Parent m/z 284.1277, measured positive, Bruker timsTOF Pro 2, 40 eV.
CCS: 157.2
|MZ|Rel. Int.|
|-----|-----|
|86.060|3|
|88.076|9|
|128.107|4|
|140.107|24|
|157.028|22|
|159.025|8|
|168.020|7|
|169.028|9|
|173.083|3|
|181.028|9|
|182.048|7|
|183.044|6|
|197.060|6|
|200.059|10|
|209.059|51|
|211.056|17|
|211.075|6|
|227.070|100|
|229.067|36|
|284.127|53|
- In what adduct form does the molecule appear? [M+H]+
- Deduce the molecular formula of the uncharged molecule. C12H18ClN5O
- Compound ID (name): 5-chloro-6-{4-methyl-octahydro-2H-pyrido[4,3-b][1,4]oxazin-6-yl}pyrimidin-4-amine
- Putative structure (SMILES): CN1CCOC2CCN(c3ncnc(N)c3Cl)CC21
